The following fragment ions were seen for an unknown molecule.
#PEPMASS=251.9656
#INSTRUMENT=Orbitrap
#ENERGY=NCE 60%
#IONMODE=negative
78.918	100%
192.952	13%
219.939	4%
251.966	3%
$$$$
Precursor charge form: [M-H]-. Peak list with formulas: 219.939 C9H3BrNO-, 192.952 C8H4BrN-, 78.918 Br-. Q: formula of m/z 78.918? Br-. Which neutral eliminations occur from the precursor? CH4O (methanol) to 219.939. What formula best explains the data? C10H8BrNO2. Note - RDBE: 7. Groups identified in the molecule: ester, methoxy, benzene ring, indole, aryl bromide. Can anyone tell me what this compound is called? Methyl 6-bromo-1H-indole-3-carboxylate. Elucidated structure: COC(=O)c1c[nH]c2cc(Br)ccc12. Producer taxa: Iotrochota purpurea.
